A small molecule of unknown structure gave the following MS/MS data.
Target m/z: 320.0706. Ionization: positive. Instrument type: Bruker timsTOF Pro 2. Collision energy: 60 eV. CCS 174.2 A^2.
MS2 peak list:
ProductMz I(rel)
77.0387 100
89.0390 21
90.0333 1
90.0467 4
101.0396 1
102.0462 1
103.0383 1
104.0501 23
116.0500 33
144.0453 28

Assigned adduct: [M+H]+. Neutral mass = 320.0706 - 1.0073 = 319.0633 Da.
Formula: C14H13N3O4S, +2.0 ppm, RDBE 10 (one of 69 candidates at 10 ppm).
What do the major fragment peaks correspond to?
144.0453 C9H6NO+, loss of C5H8N2O3S
116.0500 C8H6N+, loss of C6H8N2O4S
77.0387 C6H5+, loss of C8H9N3O4S; phenyl
Candidate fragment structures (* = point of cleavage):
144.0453 *c1cc(-c2ccccc2)no1
77.0387 *c1ccccc1
Result: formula C14H13N3O4S, SMILES CCS(=O)(=O)Cc1noc(-c2cc(-c3ccccc3)no2)n1
